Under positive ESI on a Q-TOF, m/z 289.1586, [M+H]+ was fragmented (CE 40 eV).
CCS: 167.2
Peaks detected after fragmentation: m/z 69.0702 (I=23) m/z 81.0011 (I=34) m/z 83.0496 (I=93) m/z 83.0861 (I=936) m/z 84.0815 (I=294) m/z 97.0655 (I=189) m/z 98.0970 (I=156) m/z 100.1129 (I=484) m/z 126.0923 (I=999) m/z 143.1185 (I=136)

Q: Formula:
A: C13H24N2O3S
Q: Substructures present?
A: urea, pyrrolidine
Q: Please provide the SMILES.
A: CC1(C)CCN(C(=O)NCC2(CS(C)(=O)=O)CC2)C1
